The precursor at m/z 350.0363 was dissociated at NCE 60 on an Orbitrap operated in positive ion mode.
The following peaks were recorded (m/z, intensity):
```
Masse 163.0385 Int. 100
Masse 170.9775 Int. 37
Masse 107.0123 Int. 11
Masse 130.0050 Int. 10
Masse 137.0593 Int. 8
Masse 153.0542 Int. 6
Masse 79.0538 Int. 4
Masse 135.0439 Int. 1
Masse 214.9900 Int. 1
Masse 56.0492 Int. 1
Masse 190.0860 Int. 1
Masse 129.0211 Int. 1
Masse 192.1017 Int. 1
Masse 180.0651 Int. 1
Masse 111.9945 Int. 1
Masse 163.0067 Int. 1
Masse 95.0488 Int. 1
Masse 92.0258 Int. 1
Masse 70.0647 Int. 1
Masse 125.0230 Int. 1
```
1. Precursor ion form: [M+H]+
2. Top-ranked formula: C15H12ClN3O3S
3. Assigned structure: O=C(NC(=S)Nc1ccc(Cl)cn1)c1ccc2c(c1)OCCO2
